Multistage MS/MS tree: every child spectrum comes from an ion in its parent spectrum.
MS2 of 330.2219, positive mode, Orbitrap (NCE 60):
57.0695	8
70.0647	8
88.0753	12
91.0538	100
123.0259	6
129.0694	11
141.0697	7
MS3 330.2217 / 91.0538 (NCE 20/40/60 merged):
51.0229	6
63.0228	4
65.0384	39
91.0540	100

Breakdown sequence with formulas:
C24H28N+, minus C17H21N gives C7H7+
adduct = [M+H-H2O]+
formula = C24H29NO
smiles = CN(CC#CCC(O)(c1ccccc1)C1CCCC1)Cc1ccccc1
